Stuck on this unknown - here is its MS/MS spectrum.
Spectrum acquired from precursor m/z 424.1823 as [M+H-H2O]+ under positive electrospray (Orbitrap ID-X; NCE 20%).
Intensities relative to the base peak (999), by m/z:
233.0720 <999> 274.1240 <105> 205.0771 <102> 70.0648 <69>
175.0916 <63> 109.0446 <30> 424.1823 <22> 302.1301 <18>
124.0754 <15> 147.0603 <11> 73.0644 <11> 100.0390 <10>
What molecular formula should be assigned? C24H25F2N3O3. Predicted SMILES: Cc1cc(-c2noc(CCC(=O)N3CCCC3CC(O)c3ccc(F)cc3)n2)ccc1F.
